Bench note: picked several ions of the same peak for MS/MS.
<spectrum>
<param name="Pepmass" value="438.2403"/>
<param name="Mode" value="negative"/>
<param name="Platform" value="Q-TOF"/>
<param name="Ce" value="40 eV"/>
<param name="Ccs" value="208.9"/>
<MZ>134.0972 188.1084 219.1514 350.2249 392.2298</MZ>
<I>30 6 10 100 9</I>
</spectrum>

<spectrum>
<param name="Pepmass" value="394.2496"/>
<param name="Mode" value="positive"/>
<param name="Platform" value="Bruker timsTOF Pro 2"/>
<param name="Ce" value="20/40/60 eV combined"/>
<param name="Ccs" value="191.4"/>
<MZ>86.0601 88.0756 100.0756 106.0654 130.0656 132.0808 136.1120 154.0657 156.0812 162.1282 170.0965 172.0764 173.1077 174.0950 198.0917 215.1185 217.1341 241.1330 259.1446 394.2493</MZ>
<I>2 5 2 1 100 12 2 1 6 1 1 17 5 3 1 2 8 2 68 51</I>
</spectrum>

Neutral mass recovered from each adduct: 393.2421 from 438.2403 as [M+HCOO]-; 393.2423 from 394.2496 as [M+H]+.
1. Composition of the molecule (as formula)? C24H31N3O2
2. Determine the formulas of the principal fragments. from the [M+HCOO]- precursor, 350.2249 C22H28N3O-; 219.1514 C13H19N2O-; 188.1084 C12H14NO-; 134.0972 C9H12N-
3. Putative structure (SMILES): CCN(CCNC(=O)CCC1CN(C(C)=O)c2ccccc21)c1cccc(C)c1
